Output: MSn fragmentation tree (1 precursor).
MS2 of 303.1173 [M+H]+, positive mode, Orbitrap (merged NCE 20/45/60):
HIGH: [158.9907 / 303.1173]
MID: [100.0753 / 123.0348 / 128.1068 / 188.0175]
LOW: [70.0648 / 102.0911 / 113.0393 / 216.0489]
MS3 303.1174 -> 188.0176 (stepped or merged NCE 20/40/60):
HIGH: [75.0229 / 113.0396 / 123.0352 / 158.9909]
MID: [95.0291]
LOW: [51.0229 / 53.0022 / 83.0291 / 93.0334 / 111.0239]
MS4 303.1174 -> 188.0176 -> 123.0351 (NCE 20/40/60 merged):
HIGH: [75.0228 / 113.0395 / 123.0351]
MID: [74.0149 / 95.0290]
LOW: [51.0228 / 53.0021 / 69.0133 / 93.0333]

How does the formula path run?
C13H20FN2O3S+ -(C6H13NO)-> C7H7FNO2S+
formula: C13H19FN2O3S
smiles: O=S(=O)(NCCCN1CCOCC1)c1ccccc1F
